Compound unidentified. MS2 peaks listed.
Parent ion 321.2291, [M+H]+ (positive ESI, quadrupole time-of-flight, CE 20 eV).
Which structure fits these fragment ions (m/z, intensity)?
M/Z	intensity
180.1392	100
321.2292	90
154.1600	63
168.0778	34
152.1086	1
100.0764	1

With [M+H]+ as the ion type, we get M = 321.2291 - 1.0073 = 320.2218.
12 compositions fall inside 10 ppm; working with C17H28N4O2 (+1.9 ppm; RDBE 6).
With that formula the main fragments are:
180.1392 C11H18NO+, loss of C6H11N3O
168.0778 C7H10N3O2+, loss of C10H19N
154.1600 C10H20N+, loss of C7H9N3O2
Assign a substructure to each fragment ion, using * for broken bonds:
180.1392 *C(=O)N1CCC2(CCCCC2)CC1
168.0778 *C(=O)NCCCc1nc(C)no1
154.1600 *N1CCC2(CCCCC2)CC1
Compound: Cc1noc(CCCNC(=O)N2CCC3(CCCCC3)CC2)n1; Formula: C17H28N4O2
